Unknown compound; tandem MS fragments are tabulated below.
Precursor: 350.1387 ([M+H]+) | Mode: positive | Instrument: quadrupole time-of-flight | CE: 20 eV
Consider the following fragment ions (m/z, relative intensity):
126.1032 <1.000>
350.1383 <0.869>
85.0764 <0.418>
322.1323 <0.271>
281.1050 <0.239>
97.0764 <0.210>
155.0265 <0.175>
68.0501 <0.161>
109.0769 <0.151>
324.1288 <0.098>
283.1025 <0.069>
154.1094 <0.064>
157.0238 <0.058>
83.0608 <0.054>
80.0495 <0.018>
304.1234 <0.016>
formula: C16H20ClN5O2
groups: amide; methoxy; primary amine; benzene ring; pyrrolidine; aryl chloride
smiles: COc1ccc(CCC(=O)N2CC(N)C(n3ccnn3)C2)cc1Cl
